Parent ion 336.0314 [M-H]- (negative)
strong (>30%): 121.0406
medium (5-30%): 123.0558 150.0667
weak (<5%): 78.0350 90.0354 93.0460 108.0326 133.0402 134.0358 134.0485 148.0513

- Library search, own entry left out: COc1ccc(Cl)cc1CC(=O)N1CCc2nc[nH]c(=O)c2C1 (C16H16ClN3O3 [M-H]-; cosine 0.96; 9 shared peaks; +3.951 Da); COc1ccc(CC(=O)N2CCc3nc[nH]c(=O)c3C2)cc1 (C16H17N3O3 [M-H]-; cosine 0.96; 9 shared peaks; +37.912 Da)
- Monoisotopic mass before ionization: 337.0385
- Suggest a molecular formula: C15H13Cl2N3O2
- Fragmentation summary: 150.0667 C7H8N3O-, 123.0558 C6H7N2O-, 121.0406 C6H5N2O-
- Functional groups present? amide; benzene ring; pyrimidine; aryl chloride
- Suggested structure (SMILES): O=C(Cc1cccc(Cl)c1Cl)N1CCc2nc[nH]c(=O)c2C1
- Which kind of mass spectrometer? Bruker timsTOF Pro 2
- Which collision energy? 60 eV
- Collision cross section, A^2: 175.0
